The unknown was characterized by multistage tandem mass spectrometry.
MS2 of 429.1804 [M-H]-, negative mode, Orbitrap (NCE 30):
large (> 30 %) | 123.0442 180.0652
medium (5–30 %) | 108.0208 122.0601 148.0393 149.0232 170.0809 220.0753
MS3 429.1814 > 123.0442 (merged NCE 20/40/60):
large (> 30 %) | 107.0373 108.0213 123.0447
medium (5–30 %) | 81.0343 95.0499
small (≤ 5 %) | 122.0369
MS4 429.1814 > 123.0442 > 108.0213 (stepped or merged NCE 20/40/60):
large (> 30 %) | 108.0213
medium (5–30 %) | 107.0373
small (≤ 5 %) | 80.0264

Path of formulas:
C26H25N2O4- -(C19H18N2O2)-> C7H7O2- -(CH3)-> C6H4O2-
Q: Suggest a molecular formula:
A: C26H26N2O4
Q: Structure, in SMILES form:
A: COc1ccc(C(CNC(=O)COc2ccccc2OC)c2c[nH]c3ccccc23)cc1
Q: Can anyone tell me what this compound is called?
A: N-[2-(1H-indol-3-yl)-2-(4-methoxyphenyl)ethyl]-2-(2-methoxyphenoxy)acetamide
